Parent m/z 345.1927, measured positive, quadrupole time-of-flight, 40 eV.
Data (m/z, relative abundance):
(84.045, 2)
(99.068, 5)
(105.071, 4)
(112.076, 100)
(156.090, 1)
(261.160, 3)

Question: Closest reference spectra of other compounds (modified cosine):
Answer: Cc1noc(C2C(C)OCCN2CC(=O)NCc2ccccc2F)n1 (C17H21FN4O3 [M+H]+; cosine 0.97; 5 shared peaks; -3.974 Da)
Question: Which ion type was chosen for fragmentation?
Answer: [M+H]+
Question: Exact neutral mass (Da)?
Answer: 344.1848
Question: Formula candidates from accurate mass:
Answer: C11H24N10OS (-0.3 ppm), C18H24N4O3 (+1.7 ppm), C12H25N8O2P (+4.7 ppm), C13H30FN2O5P (-6.4 ppm), C13H30F2N4S2 (-7.5 ppm); 43 CHNOPSFCl formulas within 10 ppm
Question: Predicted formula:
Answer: C18H24N4O3
Question: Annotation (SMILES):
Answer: Cc1cccc(CNC(=O)CN2CCOC(C)C2c2nc(C)no2)c1
